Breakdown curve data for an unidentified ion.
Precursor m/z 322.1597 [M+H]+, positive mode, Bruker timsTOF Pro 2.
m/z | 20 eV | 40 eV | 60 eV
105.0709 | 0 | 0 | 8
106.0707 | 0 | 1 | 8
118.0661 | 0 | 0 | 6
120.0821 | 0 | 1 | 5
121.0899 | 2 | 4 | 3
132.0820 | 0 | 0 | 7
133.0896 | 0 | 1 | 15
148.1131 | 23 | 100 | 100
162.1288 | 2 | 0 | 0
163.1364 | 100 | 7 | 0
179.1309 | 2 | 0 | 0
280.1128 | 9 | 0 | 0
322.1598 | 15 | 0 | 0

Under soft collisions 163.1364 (C11H17N+) leads; under hard collisions 148.1131 (C10H14N+) leads.
1. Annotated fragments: 163.1364 C11H17N+, 148.1131 C10H14N+
2. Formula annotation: C16H23N3O2S
3. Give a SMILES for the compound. N(c1cc(C)ccc1C)(C(C)C)S(=O)(=O)c1cn(C)c(C)n1
4. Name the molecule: N-(2,5-dimethylphenyl)-1,2-dimethyl-N-(propan-2-yl)-1H-imidazole-4-sulfonamide
